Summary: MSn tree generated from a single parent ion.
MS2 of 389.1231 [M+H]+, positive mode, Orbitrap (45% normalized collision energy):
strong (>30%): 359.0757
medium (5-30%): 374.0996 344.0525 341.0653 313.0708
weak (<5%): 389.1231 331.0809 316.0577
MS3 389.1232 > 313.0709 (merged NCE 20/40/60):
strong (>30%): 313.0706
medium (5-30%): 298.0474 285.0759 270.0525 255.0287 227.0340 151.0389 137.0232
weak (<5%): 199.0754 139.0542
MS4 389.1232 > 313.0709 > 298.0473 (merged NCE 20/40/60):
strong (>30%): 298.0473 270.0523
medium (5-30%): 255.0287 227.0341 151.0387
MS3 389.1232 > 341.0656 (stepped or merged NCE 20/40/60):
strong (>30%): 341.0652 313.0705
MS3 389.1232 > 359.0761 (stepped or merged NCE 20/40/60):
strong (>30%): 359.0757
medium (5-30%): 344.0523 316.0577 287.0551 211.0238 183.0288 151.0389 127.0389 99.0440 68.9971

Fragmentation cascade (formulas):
C20H21O8+ -(C3H8O2)-> C17H13O6+ -(CH3)-> C16H10O6+
C20H21O8+ -(C2H8O)-> C18H13O7+
C20H21O8+ -(C2H6)-> C18H15O8+
Provide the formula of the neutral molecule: C20H20O8. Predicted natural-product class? Shikimates and Phenylpropanoids / Flavonoids. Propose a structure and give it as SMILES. COc1ccc(-c2cc(=O)c3c(OC)c(OC)c(OC)c(OC)c3o2)cc1O. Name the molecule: 3'-Demethylnobiletin.
